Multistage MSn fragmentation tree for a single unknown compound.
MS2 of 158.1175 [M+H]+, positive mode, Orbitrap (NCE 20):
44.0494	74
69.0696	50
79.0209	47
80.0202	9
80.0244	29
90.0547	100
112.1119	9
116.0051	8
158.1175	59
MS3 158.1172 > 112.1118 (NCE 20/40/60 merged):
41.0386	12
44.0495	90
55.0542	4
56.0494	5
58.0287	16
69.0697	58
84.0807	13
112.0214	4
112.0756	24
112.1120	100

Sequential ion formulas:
C8H16NO2+ -(CH2O2)-> C7H14N+
1. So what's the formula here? C8H15NO2
2. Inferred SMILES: C1CCC(NC(C)C(=O)O)C1
